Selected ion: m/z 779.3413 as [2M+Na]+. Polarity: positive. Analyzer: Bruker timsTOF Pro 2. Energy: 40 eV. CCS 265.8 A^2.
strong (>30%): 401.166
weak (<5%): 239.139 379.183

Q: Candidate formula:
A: C20H24F2N2O3
Q: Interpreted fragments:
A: 239.139 C12H19N2O3+
Q: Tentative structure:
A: CC(c1ccc(F)c(F)c1)N(C)C(=O)CCN1C(=O)C2CCCCC2C1=O
